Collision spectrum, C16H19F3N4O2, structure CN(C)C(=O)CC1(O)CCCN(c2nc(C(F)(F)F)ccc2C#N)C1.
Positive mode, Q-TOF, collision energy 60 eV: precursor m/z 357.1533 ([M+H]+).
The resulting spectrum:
# 5-30%
72.045 [C3H6NO+]; 77.039; 79.055; 153.027; 168.037; 171.017 [C7H2F3N2+]; 196.087 [C12H10N3+]; 200.044 [C8H5F3N3+]; 218.053; 224.050; 226.070; 246.085; 249.064 [C13H8F3N2+]; 264.075 [C13H9F3N3+]
# >30%
180.037; 231.061; 250.060; 251.067; 266.091 [C13H11F3N3+]
